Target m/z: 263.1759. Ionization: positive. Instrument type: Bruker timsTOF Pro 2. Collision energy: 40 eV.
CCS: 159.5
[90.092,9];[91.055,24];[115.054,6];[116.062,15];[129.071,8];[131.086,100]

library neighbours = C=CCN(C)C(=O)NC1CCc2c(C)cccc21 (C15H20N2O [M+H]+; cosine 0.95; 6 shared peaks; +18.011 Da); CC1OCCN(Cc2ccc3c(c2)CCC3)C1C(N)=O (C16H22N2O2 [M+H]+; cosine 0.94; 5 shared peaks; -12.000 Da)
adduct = [M+H]+
formula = C15H22N2O2
rdbe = 6
smiles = CCC(CO)NC(=O)NC1CCc2c(C)cccc21
name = 3-[(2S)-1-hydroxybutan-2-yl]-1-(4-methyl-2,3-dihydro-1H-inden-1-yl)urea
